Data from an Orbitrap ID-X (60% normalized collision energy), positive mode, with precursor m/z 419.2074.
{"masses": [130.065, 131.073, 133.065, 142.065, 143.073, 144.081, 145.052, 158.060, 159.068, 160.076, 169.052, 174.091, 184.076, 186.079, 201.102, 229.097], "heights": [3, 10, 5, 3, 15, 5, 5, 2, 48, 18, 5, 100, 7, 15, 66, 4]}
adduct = [M+H]+
formula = C24H26N4O3
precursor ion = C24H27N4O3+
fragments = 201.102 C12H13N2O+; 174.091 C11H12NO+; 160.076 C10H10NO+; 159.068 C10H9NO+; 143.073 C10H9N+
class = Pyrazoles
smiles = COc1ccc(-c2n[nH]c(C)c2CC(=O)NCCc2c[nH]c3ccc(OC)cc23)cc1
